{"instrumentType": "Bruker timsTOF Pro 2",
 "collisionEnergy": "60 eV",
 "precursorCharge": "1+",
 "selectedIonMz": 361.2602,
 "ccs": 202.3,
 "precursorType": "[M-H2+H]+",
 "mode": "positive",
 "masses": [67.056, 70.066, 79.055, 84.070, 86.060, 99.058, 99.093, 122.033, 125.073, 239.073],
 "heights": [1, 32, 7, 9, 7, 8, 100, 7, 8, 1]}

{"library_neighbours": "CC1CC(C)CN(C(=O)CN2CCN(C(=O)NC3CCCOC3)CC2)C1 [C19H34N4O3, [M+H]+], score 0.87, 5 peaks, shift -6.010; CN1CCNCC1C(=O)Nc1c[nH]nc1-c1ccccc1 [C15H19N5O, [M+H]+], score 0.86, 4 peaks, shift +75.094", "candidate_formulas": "C20H34N4O2 (+1.1 ppm), C18H39N2O3P (-3.5 ppm), C19H39ClN2O2 (-4.0 ppm), C20H39FO2S (+8.5 ppm); 14 CHNOPSFCl formulas within 10 ppm", "formula": "C20H34N4O2", "precursor_ion": "C20H33N4O2+", "fragments": "125.073 C6H9N2O+, 99.093 C5H11N2+, 86.060 C4H8NO+, 79.055 C6H7+, 70.066 C4H8N+", "smiles": "O=C(CN1CCN(C(=O)NCCC2=CCCCC2)CC1)N1CCCCC1"}
